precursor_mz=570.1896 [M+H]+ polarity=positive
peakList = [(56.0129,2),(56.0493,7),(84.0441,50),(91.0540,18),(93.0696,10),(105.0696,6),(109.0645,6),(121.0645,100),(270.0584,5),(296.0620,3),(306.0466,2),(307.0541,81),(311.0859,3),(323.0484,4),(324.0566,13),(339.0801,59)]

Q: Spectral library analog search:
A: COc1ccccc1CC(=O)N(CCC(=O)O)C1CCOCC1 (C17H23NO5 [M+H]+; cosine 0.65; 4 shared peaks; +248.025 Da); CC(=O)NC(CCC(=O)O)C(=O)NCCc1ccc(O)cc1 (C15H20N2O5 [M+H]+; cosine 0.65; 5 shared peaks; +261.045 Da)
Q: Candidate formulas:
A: C28H31N3O8S (-1.5 ppm), C19H38F2N3O8PS2 (+3.0 ppm), C16H34F2N7O9PS (-3.7 ppm), C18H38ClFN5O8PS (-4.9 ppm); 282 CHNOPSFCl formulas within 5 ppm
Q: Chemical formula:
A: C28H31N3O8S
Q: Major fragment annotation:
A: 121.0645 C8H9O+, 109.0645 C7H9O+, 105.0696 C8H9+, 93.0696 C7H9+, 91.0540 C7H7+
Q: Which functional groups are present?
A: carboxylic acid, methoxy, benzene ring, thiophene, pyrimidine
Q: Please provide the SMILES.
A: COc1ccccc1C(Cn1c(=O)n(C(C)(C)C(=O)O)c(=O)c2c(C)c(-c3ncco3)sc21)OC1CCOCC1
Q: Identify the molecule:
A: Firsocostat
Q: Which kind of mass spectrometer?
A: Orbitrap ID-X
Q: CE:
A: NCE 60
